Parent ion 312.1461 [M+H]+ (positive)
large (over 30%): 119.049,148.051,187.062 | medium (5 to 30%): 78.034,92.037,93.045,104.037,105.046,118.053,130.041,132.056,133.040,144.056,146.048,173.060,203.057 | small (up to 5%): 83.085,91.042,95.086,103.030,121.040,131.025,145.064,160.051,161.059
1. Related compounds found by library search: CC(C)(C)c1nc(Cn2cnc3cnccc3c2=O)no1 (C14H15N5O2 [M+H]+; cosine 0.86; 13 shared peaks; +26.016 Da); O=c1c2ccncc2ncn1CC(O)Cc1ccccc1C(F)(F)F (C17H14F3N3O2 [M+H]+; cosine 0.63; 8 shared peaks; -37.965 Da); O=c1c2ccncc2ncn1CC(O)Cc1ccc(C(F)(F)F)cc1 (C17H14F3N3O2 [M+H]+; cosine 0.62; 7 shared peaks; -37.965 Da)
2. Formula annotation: C16H17N5O2
3. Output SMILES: O=c1c2ccncc2ncn1Cc1noc(C2CCCCC2)n1
4. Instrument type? Bruker timsTOF Pro 2
5. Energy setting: 60 eV
6. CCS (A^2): 184.3
